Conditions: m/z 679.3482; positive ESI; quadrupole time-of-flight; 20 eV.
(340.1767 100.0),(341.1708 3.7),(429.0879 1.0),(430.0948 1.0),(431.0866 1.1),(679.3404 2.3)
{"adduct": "[2M+H]+", "neutral_mass": "339.1695", "formula": "C18H21N5O2"}
